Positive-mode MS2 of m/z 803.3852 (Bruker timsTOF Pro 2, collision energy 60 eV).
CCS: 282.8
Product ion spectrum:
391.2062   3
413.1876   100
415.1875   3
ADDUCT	[2M+Na]+
FORMULA	C21H30N2O3S
